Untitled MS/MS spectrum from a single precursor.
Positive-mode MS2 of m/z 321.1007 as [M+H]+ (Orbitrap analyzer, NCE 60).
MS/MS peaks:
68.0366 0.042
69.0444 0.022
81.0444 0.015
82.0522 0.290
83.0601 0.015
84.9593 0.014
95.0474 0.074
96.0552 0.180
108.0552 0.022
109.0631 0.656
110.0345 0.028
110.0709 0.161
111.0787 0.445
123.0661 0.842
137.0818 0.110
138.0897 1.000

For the [M+H]+ case the neutral comes to 321.1007 - 1.0073 = 320.0934 Da.
35 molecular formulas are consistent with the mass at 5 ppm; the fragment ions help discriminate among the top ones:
C11H14F2N4O5 +0.6 ppm, 100%
C14H16N4O3S -2.8 ppm, 100%
C12H10F2N8O -3.6 ppm, 100%
C14H13FN4O4 +4.2 ppm, 100%
C11H14F2N4O5 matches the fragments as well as C14H16N4O3S; still, the formula is C14H16N4O3S (-2.8 ppm, RDBE 9).
Observed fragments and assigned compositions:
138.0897 C6H10N4+, loss of C8H7O3S
137.0818 C6H9N4+, loss of C8H8O3S
123.0661 C5H7N4+, loss of C9H10O3S
110.0709 C5H8N3+, loss of C9H9NO3S
109.0631 C5H7N3+, loss of C9H10NO3S
96.0552 C4H6N3+, loss of C10H11NO3S
95.0474 C4H5N3+, loss of C10H12NO3S
Matched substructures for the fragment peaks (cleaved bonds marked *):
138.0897 *Nc1cnc(N(C)C)nc1
137.0818 *Nc1cnc(N(C)C)nc1
96.0552 *Nc1cnc(*)nc1
95.0474 *Nc1cnc(*)nc1
The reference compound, CN(C)c1ncc(NS(=O)(=O)c2ccc3c(c2)CCO3)cn1, has the formula C14H16N4O3S.
